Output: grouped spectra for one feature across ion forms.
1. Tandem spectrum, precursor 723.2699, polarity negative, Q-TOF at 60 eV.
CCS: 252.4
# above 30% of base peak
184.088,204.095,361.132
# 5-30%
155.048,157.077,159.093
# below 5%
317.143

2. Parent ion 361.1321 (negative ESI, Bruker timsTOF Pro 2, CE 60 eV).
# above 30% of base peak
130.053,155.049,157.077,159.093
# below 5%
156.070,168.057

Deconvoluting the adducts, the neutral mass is 362.1386 from 723.2699 as [2M-H]-, 362.1394 from 361.1321 as [M-H]-.
Provide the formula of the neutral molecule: C17H19FN4O4
Note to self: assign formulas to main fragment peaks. from the [2M-H]- precursor, 361.132 C17H18FN4O4-; 204.095 C11H11FN3-; 184.088 C11H10N3-
Identify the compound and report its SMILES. O=C(c1nc(CCC)n(-c2ccccc2F)n1)N1CCOC(C(=O)O)C1
